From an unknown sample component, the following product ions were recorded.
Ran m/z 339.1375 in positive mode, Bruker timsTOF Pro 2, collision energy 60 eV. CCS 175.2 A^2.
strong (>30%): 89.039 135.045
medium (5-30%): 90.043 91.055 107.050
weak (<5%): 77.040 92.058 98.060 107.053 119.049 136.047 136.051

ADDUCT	[M+H]+
FORMULA	C16H22N2O4S
SMILES	O=C(c1cccc(CO)c1)N1CCCC(N2CCCS2(=O)=O)C1
